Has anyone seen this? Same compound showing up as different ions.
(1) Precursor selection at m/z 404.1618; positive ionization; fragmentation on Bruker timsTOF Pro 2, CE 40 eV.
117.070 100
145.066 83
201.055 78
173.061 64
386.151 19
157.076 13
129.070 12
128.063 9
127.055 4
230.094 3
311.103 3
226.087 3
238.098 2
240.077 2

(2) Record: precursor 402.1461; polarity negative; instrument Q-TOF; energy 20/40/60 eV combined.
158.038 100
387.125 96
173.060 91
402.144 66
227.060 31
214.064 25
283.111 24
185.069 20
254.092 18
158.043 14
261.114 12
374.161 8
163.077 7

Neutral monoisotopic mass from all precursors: 403.1545 from 404.1618 as [M+H]+, 403.1534 from 402.1461 as [M-H]-.
Formula: C23H21N3O4
Fragments: from the [M-H]- precursor, 387.125 C22H17N3O4-, 254.092 C14H12N3O2-, 173.060 C11H9O2-
Smiles: CCc1ccc2oc(C(=O)Nc3c(C)n(C)n(-c4ccccc4)c3=O)cc(=O)c2c1
